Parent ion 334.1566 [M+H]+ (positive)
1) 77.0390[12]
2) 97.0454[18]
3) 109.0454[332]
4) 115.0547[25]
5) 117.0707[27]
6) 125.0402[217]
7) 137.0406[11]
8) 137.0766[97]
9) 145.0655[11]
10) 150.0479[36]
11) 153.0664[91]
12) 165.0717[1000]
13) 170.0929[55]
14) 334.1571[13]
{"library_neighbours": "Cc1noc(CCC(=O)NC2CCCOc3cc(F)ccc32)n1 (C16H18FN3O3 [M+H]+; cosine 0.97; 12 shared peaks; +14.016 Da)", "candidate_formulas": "C18H24NO3P (-0.2 ppm), C17H20FN3O3 (+1.4 ppm), C16H25ClFNO3 (-4.1 ppm), C11H21FN7O2P (+4.5 ppm), C15H17F2N7 (-6.1 ppm); 46 CHNOPSFCl formulas within 10 ppm", "formula": "C17H20FN3O3", "precursor_ion": "C17H21FN3O3+", "fragments": "165.0717 C10H10FO+, 125.0402 C7H6FO+, 109.0454 C7H6F+", "smiles": "Cc1noc(CCCC(=O)NC2CCCOc3cc(F)ccc32)n1", "instrument": "Bruker timsTOF Pro 2", "collision_energy": "20/40/60 eV combined", "ccs": "179.3"}
